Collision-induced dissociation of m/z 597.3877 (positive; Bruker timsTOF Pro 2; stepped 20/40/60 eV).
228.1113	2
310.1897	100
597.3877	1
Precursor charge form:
[2M+Na]+
What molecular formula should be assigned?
C17H25N3O
What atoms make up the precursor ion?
C34H50N6NaO2+
Label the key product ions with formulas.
310.1897 C17H25N3NaO+
Enter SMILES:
Cc1cnc(CCNC(=O)C2NCC23CCCC3)c(C)c1
Name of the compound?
N-[2-(3,5-dimethylpyridin-2-yl)ethyl]-2-azaspiro[3.4]octane-1-carboxamide
